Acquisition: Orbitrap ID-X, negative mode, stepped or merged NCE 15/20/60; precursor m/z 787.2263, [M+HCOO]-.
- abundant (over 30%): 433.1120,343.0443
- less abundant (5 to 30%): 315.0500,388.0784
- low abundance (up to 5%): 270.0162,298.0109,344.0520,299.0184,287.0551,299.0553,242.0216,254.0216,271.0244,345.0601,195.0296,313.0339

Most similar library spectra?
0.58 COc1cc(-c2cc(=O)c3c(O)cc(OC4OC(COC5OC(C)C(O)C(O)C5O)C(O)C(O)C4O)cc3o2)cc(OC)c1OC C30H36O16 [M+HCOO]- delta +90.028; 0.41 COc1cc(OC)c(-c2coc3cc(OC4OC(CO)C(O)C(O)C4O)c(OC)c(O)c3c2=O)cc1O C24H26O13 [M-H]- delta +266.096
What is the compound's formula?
C33H42O19
MS2 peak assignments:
433.1120 C21H21O10-; 388.0784 C19H16O9-; 343.0443 C17H11O8-
Structure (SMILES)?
CC1OC(OCC2OC(Oc3c(-c4ccc(OCCO)c(OCCO)c4)oc4cc(OCCO)cc(O)c4c3=O)C(O)C(O)C2O)C(O)C(O)C1O
Identify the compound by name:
Troxerutin
